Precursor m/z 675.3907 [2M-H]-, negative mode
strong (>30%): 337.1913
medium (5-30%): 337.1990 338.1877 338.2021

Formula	C21H26N2O2
Instrument	Bruker timsTOF Pro 2
Collision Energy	20 eV
Ccs	257.7
